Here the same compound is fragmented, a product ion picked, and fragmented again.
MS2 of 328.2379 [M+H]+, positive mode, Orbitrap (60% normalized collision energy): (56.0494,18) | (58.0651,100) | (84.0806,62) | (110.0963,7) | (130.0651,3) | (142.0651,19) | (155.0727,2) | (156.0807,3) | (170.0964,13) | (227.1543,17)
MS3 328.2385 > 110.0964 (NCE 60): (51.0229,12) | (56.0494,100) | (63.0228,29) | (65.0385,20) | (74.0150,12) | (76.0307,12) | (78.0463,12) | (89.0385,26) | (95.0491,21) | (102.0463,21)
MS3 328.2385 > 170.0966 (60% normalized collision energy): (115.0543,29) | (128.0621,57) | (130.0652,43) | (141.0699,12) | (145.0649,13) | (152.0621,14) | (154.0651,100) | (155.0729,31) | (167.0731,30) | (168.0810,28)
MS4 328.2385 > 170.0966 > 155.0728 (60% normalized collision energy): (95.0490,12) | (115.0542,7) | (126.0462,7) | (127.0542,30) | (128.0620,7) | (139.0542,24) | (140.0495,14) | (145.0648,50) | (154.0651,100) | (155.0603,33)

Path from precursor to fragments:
C20H30N3O+ -(C13H18N2O)-> C7H12N+
C20H30N3O+ -(C8H18N2O)-> C12H12N+ -(CH3)-> C11H9N+
State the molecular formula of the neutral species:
C20H29N3O
Annotation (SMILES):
CCC(C)NC(=O)C(C)N1CCC(c2c[nH]c3ccccc23)CC1
